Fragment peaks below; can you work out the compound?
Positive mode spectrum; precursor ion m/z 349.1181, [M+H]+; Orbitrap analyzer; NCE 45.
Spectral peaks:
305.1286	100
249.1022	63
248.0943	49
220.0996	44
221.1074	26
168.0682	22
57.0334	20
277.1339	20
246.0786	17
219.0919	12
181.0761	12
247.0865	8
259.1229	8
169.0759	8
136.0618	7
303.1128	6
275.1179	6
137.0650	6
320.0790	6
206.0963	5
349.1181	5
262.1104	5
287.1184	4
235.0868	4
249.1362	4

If [M+H]+ is correct, the neutral compound is 349.1181 - 1.0073 = 348.1108 Da.
Formula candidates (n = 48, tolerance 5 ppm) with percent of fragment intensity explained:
C12H17F5N2O4 -0.1 ppm, 89%
C20H16N2O4 -0.5 ppm, 96%
C10H14F2N8O4 +0.6 ppm, 98%
C13H21F4O4P -1.5 ppm, 86%
Parsimony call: C20H16N2O4 (-0.5 ppm, RDBE 14) beats C10H14F2N8O4, which covers the fragments equally but needs more heteroatom kinds.
Here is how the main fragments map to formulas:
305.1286 C19H17N2O2+, loss of carbon dioxide (CO2)
249.1022 C16H13N2O+, loss of C4H4O3
248.0943 C16H12N2O+, loss of C4H5O3
221.1074 C15H13N2+, loss of C5H4O4
220.0996 C15H12N2+, loss of C5H5O4
Give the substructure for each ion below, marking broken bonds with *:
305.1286 *Cc1c(C(*)(O)CC)cc2n(c1=O)Cc1cc3ccccc3nc1-2
249.1022 *Cc1c(*)cc2n(c1=O)Cc1cc3ccccc3nc1-2
248.0943 *Cc1c(*)cc2n(c1=O)Cc1cc3ccccc3nc1-2
What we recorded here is camptothecin, with formula C20H16N2O4 and SMILES c1c2c(c(=O)n3c1-c1nc4ccccc4cc1C3)COC(=O)C2(O)CC.
Biosynthetic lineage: Alkaloids / Tryptophan alkaloids
In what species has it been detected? Camptotheca acuminata, Nothapodytes nimmoniana, Ophiorrhiza pumila, Ophiorrhiza liukiuensis and others
